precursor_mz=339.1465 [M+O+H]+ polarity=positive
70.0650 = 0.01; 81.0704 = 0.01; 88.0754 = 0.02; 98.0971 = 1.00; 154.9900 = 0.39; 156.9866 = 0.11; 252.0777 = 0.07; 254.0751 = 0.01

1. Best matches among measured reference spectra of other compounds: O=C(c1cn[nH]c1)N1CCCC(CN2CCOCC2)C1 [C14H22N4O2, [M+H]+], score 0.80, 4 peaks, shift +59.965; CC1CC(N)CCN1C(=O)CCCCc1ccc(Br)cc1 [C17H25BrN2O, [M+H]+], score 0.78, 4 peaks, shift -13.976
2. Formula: C17H23ClN2O2
3. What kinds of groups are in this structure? amide; phenol; tertiary amine; benzene ring; pyrrolidine; aryl chloride
4. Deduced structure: O=C(c1ccc(Cl)cc1O)N1CCCC(N2CCCC2)CC1
5. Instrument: Bruker timsTOF Pro 2
6. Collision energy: 40 eV
7. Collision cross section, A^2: 177.1
